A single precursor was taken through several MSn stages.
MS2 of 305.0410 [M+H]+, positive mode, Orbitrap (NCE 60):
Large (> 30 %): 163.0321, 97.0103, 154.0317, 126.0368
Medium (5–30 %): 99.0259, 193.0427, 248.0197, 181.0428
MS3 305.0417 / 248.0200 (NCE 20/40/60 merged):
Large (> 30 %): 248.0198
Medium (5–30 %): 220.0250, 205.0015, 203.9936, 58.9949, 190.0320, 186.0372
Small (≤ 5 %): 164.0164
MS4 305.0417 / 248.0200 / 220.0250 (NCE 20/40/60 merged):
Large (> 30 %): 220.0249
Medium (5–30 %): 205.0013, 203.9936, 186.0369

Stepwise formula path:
C14H13N2O2S2+, minus C2H3NO gives C12H10NOS2+, minus CO gives C11H10NS2+
MolecularFormula: C14H12N2O2S2. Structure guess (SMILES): Cc1sc2ncn(CC(=O)c3cccs3)c(=O)c2c1C. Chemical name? 5,6-dimethyl-3-[2-oxo-2-(2-thienyl)ethyl]thieno[2,3-d]pyrimidin-4(3H)-one.
